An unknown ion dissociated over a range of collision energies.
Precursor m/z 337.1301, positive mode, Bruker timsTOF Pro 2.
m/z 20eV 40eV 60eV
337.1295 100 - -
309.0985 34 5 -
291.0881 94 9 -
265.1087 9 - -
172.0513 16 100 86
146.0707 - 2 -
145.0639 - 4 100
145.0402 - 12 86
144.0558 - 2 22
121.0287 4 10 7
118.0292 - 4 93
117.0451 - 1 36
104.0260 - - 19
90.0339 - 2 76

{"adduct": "[M+H]+", "fragments": "309.0985 C16H13N4O3+, 291.0881 C16H11N4O2+, 172.0513 C9H6N3O+, 144.0558 C8H6N3+, 118.0292 C7H4NO+, 90.0339 C6H4N+", "formula": "C18H16N4O3", "smiles": "CCOC(=O)c1ccc(NC(=O)c2ccc(-n3cncn3)cc2)cc1", "name": "ethyl 4-[4-(1H-1,2,4-triazol-1-yl)benzamido]benzoate"}
